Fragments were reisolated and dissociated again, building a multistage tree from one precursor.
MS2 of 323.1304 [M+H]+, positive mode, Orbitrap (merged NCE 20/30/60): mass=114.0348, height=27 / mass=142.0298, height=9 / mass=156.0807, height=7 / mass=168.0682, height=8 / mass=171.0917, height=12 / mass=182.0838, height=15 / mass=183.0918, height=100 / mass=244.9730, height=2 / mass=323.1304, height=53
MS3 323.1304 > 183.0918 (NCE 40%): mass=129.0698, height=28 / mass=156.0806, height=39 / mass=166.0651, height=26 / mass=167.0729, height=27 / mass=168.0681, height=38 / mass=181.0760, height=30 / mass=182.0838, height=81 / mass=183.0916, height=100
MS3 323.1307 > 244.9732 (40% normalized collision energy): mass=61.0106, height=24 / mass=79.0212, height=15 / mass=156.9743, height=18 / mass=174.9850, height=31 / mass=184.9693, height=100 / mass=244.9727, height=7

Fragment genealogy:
C18H16FN4O+ -(C6H5FN2O)-> C12H11N2+
Question: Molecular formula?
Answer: C18H15FN4O
Question: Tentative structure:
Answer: c1ccc(-n2ncc3c2CCN(C(=O)c2ccc(F)cn2)C3)cc1
